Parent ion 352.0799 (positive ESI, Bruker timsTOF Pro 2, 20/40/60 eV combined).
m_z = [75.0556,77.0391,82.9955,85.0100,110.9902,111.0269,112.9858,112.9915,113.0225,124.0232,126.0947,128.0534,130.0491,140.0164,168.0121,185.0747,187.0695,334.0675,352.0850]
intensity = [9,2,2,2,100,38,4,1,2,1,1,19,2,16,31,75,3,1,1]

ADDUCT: [M+H]+
NEUTRAL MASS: 351.0711
PRECURSOR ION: C15H18N3O3S2+
FRAGMENTS: 128.0534 C6H10NS+; 111.0269 C6H7S+; 110.9902 C5H3OS+; 75.0556 C2H7N2O+
FORMULA: C15H17N3O3S2
RDBE: 9
GROUPS: amide; thiophene
NAME: N-[2-(thiophen-2-yl)ethyl]-2-{2-[(thiophen-2-yl)formamido]acetamido}acetamide
SMILES: s1cccc1C(=O)NCC(=O)NCC(=O)NCCc1cccs1
